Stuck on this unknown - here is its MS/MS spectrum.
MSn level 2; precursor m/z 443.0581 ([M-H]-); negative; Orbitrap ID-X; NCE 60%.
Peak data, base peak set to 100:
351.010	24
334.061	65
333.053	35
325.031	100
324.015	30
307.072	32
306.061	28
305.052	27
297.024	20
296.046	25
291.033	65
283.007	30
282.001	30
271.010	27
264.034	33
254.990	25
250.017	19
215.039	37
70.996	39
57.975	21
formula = C20H17ClN4O4S
smiles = COC(=O)CC1N=C(c2ccc(Cl)cc2)c2c(sc(C(=O)O)c2C)-n2c(C)nnc21
name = PROTAC BET-binding moiety 2
